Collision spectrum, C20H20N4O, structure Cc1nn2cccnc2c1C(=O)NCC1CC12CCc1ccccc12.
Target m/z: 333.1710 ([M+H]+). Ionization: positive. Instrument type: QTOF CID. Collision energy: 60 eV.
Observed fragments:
- >30%: 105.045,132.056 [C7H6N3+],160.051 [C8H6N3O+]
- 5-30%: 79.030,106.044,117.032
- <5%: 78.034 [C5H4N+],91.030
